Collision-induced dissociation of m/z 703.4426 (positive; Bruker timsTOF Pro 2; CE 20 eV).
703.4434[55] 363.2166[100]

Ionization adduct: [2M+Na]+. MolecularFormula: C20H28N4O.
